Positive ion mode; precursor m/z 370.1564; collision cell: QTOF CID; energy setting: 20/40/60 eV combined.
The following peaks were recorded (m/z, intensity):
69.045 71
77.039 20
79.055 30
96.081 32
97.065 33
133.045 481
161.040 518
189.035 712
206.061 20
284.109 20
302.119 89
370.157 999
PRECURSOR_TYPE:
[M+H]+
Which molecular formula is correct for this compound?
C20H20FN3O3
Q: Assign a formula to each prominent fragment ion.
302.119 C17H17FNO3+, 189.035 C11H6FO2+, 161.040 C10H6FO+, 133.045 C9H6F+, 69.045 C3H5N2+
What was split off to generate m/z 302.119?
C3H4N2
Anything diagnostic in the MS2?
77.039 = phenyl
Assigned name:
rac-5-fluoro-2-(furan-3-yl)-N-[(1R,2R)-2-hydroxy-4-[(1H-imidazol-1-yl)methyl]cyclopentyl]benzamide
SMILES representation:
C1(Cn2ccnc2)CC(O)C(NC(=O)c2cc(F)ccc2-c2ccoc2)C1
